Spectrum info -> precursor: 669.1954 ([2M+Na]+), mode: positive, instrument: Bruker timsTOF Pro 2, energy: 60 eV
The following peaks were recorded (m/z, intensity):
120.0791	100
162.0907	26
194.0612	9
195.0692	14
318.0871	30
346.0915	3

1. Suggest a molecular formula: C11H16F3N5OS
2. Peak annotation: 120.0791 C6H11NNa+
3. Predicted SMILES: CC1CCCCN1C(=O)CSc1nnnn1CC(F)(F)F
